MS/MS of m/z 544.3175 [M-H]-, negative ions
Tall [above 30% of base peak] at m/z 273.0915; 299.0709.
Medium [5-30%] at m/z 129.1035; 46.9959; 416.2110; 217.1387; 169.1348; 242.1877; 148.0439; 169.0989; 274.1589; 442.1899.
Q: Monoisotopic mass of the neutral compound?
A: 545.3247
Q: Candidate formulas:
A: C25H47N5O6S (+0.1 ppm), C26H45F6N3S (+1.7 ppm), C24H50F2N3O4PS (+3.7 ppm), C21H49ClFN9S2 (+4.2 ppm); 86 CHNOPSFCl formulas within 5 ppm
Q: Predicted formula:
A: C25H47N5O6S
Q: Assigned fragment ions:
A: 273.0915 C11H17N2O4S-, 129.1035 C6H13N2O-, 46.9959 CH3S-
Q: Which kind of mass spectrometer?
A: Orbitrap ID-X
Q: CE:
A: NCE 60
